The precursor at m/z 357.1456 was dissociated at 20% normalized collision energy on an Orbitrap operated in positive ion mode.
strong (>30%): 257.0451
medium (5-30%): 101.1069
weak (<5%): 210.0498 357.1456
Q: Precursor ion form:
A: [M+H]+
Q: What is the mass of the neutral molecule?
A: 356.1381
Q: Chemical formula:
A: C20H24N2S2
Q: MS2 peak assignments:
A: 257.0451 C15H13S2+; 101.1069 C5H13N2+
Q: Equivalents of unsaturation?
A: 10
Q: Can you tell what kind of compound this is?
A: Benzothiepins / Dibenzothiepins
Q: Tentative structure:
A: CSc1ccc2c(c1)C(N1CCN(C)CC1)Cc1ccccc1S2
